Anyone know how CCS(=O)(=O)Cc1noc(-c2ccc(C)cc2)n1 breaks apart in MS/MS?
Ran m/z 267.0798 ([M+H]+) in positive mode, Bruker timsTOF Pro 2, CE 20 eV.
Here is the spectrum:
**intense [30-100%]** 119.049, 174.079 [C10H10N2O+], 267.081 [C12H15N2O3S+]
**moderate [5-30%]** 191.082
**faint [0-5%]** 173.071 [C10H9N2O+]
CCS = 156.9
